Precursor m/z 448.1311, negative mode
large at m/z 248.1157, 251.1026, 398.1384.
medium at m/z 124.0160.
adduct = [M+Cl]-
formula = C18H27N3O6S
smiles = COc1ccc(S(=O)(=O)N2CCOCC2)cc1C(=O)NCCN1CCOCC1
instrument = Orbitrap ID-X
collision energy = NCE 60%
